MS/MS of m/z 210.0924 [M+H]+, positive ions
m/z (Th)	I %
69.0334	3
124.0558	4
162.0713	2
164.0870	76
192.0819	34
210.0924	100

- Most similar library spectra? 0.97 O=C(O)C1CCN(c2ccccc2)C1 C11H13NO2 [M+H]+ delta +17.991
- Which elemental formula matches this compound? C11H12FNO2
- Exercise: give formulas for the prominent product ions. 192.0819 C11H11FNO+; 164.0870 C10H11FN+; 124.0558 C7H7FN+; 69.0334 C4H5O+
- SMILES: O=C(O)C1CCN(c2ccccc2F)C1
- Instrument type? Orbitrap ID-X
- CE: 20% (normalized)
